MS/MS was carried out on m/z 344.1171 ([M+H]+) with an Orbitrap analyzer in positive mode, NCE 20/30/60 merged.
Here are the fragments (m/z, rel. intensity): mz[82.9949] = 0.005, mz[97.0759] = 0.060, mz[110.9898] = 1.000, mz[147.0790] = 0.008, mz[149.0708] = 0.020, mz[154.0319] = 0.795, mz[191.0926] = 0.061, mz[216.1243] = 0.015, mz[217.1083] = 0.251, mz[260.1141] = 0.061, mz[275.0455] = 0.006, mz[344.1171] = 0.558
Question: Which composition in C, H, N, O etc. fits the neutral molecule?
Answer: C16H17N5O2S
Question: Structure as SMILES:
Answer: Cc1cc(C)n(-c2ccc(=O)n(CCNC(=O)c3cccs3)n2)n1
